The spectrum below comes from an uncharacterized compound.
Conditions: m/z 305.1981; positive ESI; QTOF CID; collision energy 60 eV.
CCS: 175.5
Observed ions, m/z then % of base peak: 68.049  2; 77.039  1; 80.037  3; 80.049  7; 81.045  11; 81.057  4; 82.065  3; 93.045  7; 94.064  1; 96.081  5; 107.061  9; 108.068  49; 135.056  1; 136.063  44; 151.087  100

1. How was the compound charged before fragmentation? [M+H]+
2. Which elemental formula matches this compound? C16H24N4O2
3. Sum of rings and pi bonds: 7
4. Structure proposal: O=C(NCC(C)c1c(C)noc1C)c1cc(C(C)C)n(C)n1
5. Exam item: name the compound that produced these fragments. N-[2-(3,5-dimethyl-1,2-oxazol-4-yl)propyl]-1-methyl-5-(propan-2-yl)-1H-pyrazole-3-carboxamide
